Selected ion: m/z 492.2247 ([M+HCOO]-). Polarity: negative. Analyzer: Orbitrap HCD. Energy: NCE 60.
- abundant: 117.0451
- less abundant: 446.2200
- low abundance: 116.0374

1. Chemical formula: C25H29N5O3
2. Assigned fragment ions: 446.2200 C25H28N5O3-; 117.0451 C7H5N2-
3. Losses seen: CH2O2 (formic acid from the adduct) to 446.2200
4. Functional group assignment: amide; tertiary amine; benzene ring; piperidine; morpholine; imidazole
5. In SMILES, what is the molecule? O=C(Nc1cccc(C(=O)N2CCCC(CN3CCOCC3)C2)c1)c1ccc2nc[nH]c2c1
